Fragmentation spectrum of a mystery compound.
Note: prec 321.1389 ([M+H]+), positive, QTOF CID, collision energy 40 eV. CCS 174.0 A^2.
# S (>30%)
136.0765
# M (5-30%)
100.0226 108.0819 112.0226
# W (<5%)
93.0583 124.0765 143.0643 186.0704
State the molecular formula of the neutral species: C15H20N4O2S
SMILES: Cc1cc(C)c(CNC(=O)N(C)Cc2cnc(C)s2)c(=O)[nH]1
